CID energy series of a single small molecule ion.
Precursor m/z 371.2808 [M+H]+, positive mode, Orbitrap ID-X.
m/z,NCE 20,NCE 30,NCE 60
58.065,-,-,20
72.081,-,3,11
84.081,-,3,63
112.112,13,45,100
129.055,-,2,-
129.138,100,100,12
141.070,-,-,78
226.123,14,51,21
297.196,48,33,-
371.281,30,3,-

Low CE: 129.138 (C7H17N2+) most intense. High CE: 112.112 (C7H14N+) most intense.
Q: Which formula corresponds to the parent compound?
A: C22H34N4O
Q: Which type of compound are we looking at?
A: Benzenoids > Naphthalenes
Q: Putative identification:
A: Naspm
Q: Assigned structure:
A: NCCCNCCCCNCCCNC(=O)Cc1cccc2ccccc12
